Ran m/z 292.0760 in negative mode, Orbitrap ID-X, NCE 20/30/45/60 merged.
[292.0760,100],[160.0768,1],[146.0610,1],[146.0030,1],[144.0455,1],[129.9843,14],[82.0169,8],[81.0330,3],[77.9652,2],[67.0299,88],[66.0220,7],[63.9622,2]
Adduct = [M-H]-
Neutral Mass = 293.0834
Formula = C13H15N3O3S
Smiles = S(=O)(=O)(NC1CCc2c(OC)cccc21)c1cn[nH]c1
